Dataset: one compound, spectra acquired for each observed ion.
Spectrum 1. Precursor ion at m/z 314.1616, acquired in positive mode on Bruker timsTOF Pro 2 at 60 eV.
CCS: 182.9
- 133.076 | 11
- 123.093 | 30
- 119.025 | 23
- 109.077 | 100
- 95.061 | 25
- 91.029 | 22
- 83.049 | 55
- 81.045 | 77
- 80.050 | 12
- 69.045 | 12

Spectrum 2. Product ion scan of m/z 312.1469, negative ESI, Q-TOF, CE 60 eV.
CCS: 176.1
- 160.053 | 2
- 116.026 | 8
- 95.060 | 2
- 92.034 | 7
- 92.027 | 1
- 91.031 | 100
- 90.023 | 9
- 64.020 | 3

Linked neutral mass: 313.1543 from 314.1616 as [M+H]+, 313.1542 from 312.1469 as [M-H]-
1. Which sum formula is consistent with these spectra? C16H19N5O2
2. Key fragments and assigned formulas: from the [M+H]+ precursor, 123.093 C7H11N2+; 109.077 C6H9N2+; 95.061 C5H7N2+; 83.049 C5H7O+; 81.045 C4H5N2+
3. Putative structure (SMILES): CCn1cc(C2OCCCC2NC(=O)c2cc(C#N)c[nH]2)cn1
